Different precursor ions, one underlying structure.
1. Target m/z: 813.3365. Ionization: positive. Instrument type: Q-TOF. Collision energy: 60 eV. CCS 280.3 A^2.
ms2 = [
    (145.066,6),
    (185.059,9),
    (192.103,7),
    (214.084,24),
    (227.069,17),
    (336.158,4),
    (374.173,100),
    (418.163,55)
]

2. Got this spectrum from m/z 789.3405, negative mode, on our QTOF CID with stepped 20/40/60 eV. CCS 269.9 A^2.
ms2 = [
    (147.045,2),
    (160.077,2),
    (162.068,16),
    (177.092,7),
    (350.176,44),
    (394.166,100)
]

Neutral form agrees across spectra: 395.1736 from 813.3365 as [2M+Na]+; 395.1739 from 789.3405 as [2M-H]-.
FORMULA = C23H25NO5
FRAGMENTS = from the [2M-H]- precursor, 394.166 C23H24NO5-, 350.176 C22H24NO3-, 177.092 C11H13O2-, 162.068 C10H10O2-
SMILES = COc1cc2c(cc1OC)C(CC(=O)O)N(C(=O)c1ccc3c(c1)CCC3)CC2
NAME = 2-[2-(2,3-dihydro-1H-indene-5-carbonyl)-6,7-dimethoxy-1,2,3,4-tetrahydroisoquinolin-1-yl]acetic acid
